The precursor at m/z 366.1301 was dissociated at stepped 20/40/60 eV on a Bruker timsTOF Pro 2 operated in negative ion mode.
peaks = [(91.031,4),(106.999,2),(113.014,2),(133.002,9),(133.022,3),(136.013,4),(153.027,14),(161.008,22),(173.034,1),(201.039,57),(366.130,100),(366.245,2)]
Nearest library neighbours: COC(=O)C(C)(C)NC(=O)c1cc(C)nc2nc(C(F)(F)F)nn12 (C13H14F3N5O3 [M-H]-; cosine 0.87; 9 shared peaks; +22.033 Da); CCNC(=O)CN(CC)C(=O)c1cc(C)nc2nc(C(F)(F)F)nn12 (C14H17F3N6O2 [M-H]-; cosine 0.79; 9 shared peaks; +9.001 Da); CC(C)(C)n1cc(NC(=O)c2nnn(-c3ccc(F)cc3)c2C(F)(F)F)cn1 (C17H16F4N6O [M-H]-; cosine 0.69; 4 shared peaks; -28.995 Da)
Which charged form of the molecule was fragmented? [M-H]-
What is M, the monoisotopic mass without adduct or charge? 367.1368
Determine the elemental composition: C15H16F3N7O
Fragment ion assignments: 201.039 C7H4F3N4-
Anyone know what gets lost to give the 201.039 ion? C8H11N3O
Structure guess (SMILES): Cc1cc(C(=O)NCCCc2cnn(C)c2)n2nc(C(F)(F)F)nc2n1
